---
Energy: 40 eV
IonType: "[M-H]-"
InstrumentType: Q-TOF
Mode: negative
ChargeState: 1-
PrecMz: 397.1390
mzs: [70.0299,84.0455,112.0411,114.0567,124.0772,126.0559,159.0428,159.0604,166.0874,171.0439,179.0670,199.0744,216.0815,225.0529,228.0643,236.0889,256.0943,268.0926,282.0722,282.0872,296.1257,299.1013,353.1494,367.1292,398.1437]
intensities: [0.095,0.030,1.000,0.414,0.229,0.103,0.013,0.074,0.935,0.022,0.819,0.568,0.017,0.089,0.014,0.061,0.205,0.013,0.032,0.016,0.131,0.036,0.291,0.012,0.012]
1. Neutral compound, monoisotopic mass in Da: 398.1453
2. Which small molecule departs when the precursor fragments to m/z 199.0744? C8H10N2O4
3. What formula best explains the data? C19H21F3N2O4
4. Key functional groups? carboxylic acid; amide; lactam; benzene ring; pyrrolidine; trifluoromethyl
5. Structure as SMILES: c1cc(C2C(C(=O)N3CCC(C(=O)O)C3)CCC(=O)N2C)ccc1C(F)(F)F
